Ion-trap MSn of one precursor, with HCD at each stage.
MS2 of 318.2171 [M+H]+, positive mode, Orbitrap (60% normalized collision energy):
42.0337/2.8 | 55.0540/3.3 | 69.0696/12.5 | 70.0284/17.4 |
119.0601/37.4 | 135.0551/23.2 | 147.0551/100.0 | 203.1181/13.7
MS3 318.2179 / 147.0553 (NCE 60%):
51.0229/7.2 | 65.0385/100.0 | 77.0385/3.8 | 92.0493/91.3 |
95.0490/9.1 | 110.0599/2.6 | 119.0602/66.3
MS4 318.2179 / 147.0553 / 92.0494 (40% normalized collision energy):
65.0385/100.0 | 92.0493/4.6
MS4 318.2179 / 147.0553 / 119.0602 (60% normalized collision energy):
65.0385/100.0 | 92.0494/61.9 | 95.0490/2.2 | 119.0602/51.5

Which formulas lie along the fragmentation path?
C18H28N3O2+, minus C10H21NO gives C8H7N2O+, minus C2HNO gives C6H6N+
C18H28N3O2+, minus C10H21NO gives C8H7N2O+, minus CO gives C7H7N2+
{"formula": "C18H27N3O2", "smiles": "CC1COCCN(C(=O)Nc2ccccc2N2CCCCC2)C1"}
